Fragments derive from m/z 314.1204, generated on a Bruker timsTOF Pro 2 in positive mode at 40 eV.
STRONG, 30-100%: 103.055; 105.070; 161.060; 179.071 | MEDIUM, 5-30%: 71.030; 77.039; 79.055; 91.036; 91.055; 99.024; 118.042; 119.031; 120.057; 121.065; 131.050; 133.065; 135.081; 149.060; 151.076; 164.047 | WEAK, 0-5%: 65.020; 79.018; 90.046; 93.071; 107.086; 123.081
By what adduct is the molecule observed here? [M+H]+. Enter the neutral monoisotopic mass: 313.1126. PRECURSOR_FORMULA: C15H18F2NO4+. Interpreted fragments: 179.071 C10H11O3+, 161.060 C10H9O2+, 105.070 C8H9+. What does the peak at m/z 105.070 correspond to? C8H9+. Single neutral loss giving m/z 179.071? C5H7F2NO. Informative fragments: 77.039 = phenyl. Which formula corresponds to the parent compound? C15H17F2NO4. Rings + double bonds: 7. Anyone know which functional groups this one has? carboxylic acid, amide, methoxy, benzene ring. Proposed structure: COc1cc(C(=O)O)ccc1CCNC(=O)C1C(C)C1(F)F.
